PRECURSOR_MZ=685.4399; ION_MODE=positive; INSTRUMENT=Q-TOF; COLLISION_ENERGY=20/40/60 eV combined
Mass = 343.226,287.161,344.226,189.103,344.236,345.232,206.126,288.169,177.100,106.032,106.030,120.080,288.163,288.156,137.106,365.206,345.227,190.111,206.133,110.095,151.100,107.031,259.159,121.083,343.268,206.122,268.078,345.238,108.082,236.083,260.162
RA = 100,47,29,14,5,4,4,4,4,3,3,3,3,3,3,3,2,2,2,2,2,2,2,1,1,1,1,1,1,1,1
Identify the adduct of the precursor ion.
[2M+H]+
What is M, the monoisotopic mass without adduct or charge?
342.2168
Best-fit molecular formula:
C18H26N6O
Exercise: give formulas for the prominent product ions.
343.226 C18H27N6O+; 287.161 C14H19N6O+; 189.103 C11H13N2O+
Annotation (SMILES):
CC(C)(C)n1cc(CNC2CCN(C(=O)c3ccncc3)CC2)nn1
